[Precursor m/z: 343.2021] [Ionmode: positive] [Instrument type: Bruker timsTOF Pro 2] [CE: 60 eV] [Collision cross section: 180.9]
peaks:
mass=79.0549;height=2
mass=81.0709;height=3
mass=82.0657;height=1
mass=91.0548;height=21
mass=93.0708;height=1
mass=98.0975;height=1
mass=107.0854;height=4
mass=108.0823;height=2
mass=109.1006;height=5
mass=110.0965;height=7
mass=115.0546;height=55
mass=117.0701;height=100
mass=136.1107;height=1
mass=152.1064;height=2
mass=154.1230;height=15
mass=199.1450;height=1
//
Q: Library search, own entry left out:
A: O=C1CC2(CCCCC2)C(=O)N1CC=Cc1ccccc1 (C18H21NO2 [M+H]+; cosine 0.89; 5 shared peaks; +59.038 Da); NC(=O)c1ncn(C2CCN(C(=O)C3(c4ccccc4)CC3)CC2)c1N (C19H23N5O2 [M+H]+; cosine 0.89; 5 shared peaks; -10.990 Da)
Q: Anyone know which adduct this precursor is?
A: [M+H]+
Q: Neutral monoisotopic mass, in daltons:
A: 342.1943
Q: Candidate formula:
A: C20H26N2O3
Q: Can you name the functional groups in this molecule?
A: amide, benzene ring, piperidine
Q: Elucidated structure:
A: NC(=O)C1CCC(C2CCN(C(=O)C3Cc4ccccc4C3)CC2)O1
